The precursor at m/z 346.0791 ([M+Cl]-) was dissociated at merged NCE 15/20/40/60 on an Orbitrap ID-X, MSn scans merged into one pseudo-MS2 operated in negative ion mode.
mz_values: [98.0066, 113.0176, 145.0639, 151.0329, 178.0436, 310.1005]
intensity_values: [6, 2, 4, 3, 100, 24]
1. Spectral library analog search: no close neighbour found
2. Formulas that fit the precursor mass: C13H20ClF2NO3 (-0.9 ppm), C17H17N3OS (+1.5 ppm), C14H15F6N (-3.8 ppm), C15H22NO2PS (-3.8 ppm); 19 CHNOPSFCl formulas within 5 ppm
3. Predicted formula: C17H17N3OS
4. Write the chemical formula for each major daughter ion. 310.1005 C17H16N3OS-
5. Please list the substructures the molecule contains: amide; benzene ring; thiophene; pyrazole
6. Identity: N-[2-METHYL-5-(1H-PYRAZOL-5-YL)THIOPHEN-3-YL]-3-PHENYLPROPANAMIDE
7. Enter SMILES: Cc1sc(-c2ccn[nH]2)cc1NC(=O)CCc1ccccc1
